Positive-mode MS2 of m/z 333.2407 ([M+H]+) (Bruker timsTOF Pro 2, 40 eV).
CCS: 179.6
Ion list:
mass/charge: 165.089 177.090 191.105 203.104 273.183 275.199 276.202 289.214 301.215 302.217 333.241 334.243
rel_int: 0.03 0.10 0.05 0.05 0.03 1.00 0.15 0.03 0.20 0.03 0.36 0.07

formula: C17H28N6O
smiles: n1ccc(-c2nnc(N3CCCC(C)(C)CC3)n2CCOC)n1C
